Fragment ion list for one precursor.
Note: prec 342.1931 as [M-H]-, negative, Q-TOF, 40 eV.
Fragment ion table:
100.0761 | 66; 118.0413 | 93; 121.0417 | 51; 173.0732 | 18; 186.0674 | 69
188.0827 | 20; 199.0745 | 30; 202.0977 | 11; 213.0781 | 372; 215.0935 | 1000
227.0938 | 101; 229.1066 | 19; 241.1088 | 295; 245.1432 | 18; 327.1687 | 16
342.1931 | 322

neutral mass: 343.2008
fragments: 241.1088 C13H13N4O-; 227.0938 C12H11N4O-; 215.0935 C11H11N4O-; 213.0781 C11H9N4O-; 186.0674 C10H8N3O-
formula: C18H25N5O2
smiles: CCc1cc(=O)[nH]c(-c2ccc(NCCNC(=O)C(C)(C)C)nc2)n1
